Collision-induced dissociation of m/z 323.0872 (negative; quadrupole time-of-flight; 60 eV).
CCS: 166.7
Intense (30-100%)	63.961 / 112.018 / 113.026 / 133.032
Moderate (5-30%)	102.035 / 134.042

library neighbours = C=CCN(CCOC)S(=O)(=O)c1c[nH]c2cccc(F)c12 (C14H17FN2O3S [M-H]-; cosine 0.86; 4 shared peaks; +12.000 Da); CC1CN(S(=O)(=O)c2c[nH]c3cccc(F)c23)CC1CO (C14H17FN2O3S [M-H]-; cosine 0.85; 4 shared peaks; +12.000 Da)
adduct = [M-H]-
neutral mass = 324.0944
candidate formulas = C15H17FN2O3S (+0.3 ppm), C10H20F3O6P (-1.5 ppm), C17H15F3O3 (-8.8 ppm), C11H18F5O3P (+9.6 ppm); 73 CHNOPSFCl formulas within 10 ppm
formula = C15H17FN2O3S
fragments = 63.961 O2S-
smiles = CC1(F)CCCN(S(=O)(=O)c2ccccc2-c2ccno2)C1
